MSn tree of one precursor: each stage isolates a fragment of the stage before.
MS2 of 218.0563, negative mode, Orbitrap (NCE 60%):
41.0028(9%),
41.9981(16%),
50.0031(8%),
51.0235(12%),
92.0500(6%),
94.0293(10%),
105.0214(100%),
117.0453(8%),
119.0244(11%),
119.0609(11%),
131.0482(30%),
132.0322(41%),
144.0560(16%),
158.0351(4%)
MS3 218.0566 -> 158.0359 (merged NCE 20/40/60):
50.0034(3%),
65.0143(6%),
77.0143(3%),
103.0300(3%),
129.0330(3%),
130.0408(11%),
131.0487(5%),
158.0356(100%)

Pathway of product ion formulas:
C10H8N3O3- -(C2H4O2)-> C8H4N3O-
Precursor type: [M-H]-
Write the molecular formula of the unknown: C10H9N3O3
Tentative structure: O=C(O)c1ccc(=O)n(-c2cnn(C)c2)c1
